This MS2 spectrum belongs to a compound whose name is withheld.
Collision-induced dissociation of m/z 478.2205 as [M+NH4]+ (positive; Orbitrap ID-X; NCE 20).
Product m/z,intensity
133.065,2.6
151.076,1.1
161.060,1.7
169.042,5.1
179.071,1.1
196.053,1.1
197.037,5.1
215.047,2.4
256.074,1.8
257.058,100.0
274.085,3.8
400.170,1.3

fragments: 257.058 C12H14ClO4+; 197.037 C10H10ClO2+; 169.042 C9H10ClO+
formula: C22H33ClO8
class: Lipids and lipid-like molecules > Prenol lipids > Monoterpenoids
groups: ester, alcohol
smiles: CC(=O)OC1CC2C(COC(=O)CC(C)C)=COC(OC(=O)CC(C)C)C2C1(O)CCl
name: Chlorovaltrate K
